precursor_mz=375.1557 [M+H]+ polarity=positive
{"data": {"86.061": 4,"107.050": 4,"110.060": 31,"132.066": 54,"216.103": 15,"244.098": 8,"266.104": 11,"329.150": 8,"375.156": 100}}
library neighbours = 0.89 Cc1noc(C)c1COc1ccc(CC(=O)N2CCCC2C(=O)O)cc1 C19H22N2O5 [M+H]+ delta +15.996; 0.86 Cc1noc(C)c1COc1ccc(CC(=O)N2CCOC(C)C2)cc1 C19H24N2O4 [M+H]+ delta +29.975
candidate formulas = C19H22N2O6 (+1.7 ppm), C18H27ClO6 (-3.2 ppm), C9H20F6N6O3 (-4.5 ppm), C17H19FN6O3 (-4.9 ppm); 104 CHNOPSFCl formulas within 10 ppm
formula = C19H22N2O6
fragments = 329.150 C18H21N2O4+; 266.104 C13H16NO5+; 244.098 C14H14NO3+; 216.103 C13H14NO2+; 132.066 C5H10NO3+; 110.060 C6H8NO+; 107.050 C7H7O+; 86.061 C4H8NO+
neutral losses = CH2O2 (formic acid (or H2O + CO)) to 329.150
diagnostic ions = 107.050 = hydroxybenzyl
smiles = Cc1noc(C)c1COc1ccc(CC(=O)N2CCOC(C(=O)O)C2)cc1
instrument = Bruker timsTOF Pro 2
collision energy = 20 eV
ccs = 173.7
